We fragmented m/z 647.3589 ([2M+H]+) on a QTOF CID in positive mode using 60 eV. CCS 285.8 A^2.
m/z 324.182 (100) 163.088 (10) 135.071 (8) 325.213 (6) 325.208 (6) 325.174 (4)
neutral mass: 323.1746
formula: C18H21N5O
fragments: 324.182 C18H22N5O+
rdbe: 11
smiles: n1nc(C)n2nc(NCC3(c4ccccc4)CCOCC3)ccc12
